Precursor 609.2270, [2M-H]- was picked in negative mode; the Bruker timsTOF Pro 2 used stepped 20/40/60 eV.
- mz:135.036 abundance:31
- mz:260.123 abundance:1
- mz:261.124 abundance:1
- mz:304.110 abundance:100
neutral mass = 305.1176
formula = C15H16FN3O3
fragments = 304.110 C15H15FN3O3-; 135.036 C7H4FN2-
smiles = O=C(O)CC1CCN(C(=O)c2ncc3c(F)cccn23)CC1
